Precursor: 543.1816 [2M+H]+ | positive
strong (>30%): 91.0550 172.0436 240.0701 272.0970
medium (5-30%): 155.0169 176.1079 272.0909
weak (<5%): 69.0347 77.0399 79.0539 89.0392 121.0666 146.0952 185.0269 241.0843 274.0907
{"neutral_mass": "271.0878", "formula": "C12H17NO4S", "fragments": "240.0701 C11H14NO3S+; 185.0269 C8H9O3S+; 172.0436 C7H10NO2S+; 155.0169 C7H7O2S+; 91.0550 C7H7+", "groups": "methoxy, sulfonamide, benzene ring", "smiles": "COCc1cccc(S(=O)(=O)NC2CCOC2)c1", "name": "3-(methoxymethyl)-N-(oxolan-3-yl)benzene-1-sulfonamide", "instrument": "Bruker timsTOF Pro 2", "collision_energy": "20/40/60 eV combined", "ccs": "212.5"}
